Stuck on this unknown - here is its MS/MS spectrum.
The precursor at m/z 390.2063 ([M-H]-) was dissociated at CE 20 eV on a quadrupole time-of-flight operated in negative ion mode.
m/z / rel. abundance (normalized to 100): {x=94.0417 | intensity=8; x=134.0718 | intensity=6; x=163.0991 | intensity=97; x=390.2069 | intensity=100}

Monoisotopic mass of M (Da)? 391.2121. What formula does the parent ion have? C21H24N7O-. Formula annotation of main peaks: 163.0991 C8H11N4-; 134.0718 C7H8N3-; 94.0417 C4H4N3-. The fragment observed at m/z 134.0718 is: C7H8N3-. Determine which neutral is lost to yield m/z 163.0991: C13H13N3O. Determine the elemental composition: C21H25N7O. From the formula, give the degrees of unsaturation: 13. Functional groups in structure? urea; benzene ring; piperazine; pyrazole. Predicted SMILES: CCc1c(NC(=O)N2CCN(c3cnccn3)CC2)cnn1-c1cccc(C)c1.
